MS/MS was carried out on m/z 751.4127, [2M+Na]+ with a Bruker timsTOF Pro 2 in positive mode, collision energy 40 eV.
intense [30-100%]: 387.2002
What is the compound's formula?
C18H28N4O4
Identify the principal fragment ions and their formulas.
387.2002 C18H28N4NaO4+
Determine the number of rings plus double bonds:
7
